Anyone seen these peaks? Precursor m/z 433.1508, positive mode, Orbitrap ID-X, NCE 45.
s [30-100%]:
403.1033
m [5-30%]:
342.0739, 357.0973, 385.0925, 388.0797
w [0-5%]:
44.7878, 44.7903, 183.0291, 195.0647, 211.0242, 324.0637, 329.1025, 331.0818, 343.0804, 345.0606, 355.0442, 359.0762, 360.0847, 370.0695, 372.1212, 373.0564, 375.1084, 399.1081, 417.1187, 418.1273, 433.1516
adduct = [M+H]+
formula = C22H24O9
smiles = COc1cc(-c2oc3c(OC)c(OC)cc(OC)c3c(=O)c2OC)cc(OC)c1OC
name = Hibiscetin heptamethyl ether
